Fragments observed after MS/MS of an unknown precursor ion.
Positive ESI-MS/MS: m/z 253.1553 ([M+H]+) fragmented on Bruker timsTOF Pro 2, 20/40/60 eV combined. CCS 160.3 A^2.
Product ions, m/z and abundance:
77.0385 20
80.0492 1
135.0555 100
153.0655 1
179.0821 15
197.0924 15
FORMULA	C13H20N2O3
SMILES	CC(C)(C)n1nc(C(=O)OCCO)cc1C1CC1
